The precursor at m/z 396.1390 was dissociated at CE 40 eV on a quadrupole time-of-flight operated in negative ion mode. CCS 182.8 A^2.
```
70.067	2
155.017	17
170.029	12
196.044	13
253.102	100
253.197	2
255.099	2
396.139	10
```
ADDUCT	[M-H]-
FORMULA	C21H23N3O3S
PRECURSOR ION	C21H22N3O3S-
FRAGMENTS	253.102 C12H17N2O2S-; 196.044 C9H10NO2S-; 170.029 C7H8NO2S-; 155.017 C7H7O2S-
SMILES	Cc1ccc(S(=O)(=O)N2CCCN(C(=O)c3c[nH]c4ccccc34)CC2)cc1
